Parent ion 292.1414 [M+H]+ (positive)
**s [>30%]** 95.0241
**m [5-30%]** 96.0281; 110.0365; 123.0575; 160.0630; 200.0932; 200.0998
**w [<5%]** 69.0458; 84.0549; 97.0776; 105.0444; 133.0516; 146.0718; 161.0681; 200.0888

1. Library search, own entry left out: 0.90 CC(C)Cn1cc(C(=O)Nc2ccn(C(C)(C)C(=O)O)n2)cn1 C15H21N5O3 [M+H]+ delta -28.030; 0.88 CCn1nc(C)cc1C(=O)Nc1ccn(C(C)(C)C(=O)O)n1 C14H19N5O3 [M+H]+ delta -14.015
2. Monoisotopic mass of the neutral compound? 291.1331
3. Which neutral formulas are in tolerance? C8H20F3N5OS (+0.2 ppm), C13H17N5O3 (+3.4 ppm), C13H20ClF2N3 (+9.4 ppm); 19 CHNOPSFCl formulas within 10 ppm
4. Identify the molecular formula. C13H17N5O3
5. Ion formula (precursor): C13H18N5O3+
6. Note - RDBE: 8
7. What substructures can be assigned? carboxylic acid; amide; pyrazole
8. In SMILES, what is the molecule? CCn1cc(C(=O)Nc2ccn(C(C)(C)C(=O)O)n2)cn1
9. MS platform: Bruker timsTOF Pro 2
10. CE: 60 eV
11. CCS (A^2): 170.7
